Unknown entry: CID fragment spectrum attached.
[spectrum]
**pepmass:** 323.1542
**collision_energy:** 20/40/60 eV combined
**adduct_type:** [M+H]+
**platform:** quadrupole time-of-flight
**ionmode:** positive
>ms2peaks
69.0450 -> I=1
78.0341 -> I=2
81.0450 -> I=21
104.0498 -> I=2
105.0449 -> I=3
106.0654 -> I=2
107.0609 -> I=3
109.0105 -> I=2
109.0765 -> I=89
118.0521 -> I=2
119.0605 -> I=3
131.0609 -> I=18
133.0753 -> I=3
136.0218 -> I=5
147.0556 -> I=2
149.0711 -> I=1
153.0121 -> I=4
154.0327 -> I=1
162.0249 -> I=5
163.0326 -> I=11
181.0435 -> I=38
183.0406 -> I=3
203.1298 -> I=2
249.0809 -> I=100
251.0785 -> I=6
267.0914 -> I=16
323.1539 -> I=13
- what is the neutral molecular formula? C15H22N4O2S
- Assigned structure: CC(C)(C)S(=O)(=O)c1ccc(NCCCn2cccn2)cn1
